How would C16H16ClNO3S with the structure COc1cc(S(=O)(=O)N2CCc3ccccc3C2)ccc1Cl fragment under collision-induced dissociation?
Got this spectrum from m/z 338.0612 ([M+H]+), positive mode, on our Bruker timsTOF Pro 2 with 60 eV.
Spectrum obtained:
high (> 30 %) | 77.039 [C6H5+] 111.000 [C6H4Cl+] 125.987 [C6H3ClO+] 132.081 [C9H10N+]
mid (5–30 %) | 75.024 [C6H3+] 104.062 [C8H8+] 105.070 [C8H9+] 115.055 [C9H7+] 117.058 [C8H7N+] 130.066 [C9H8N+]
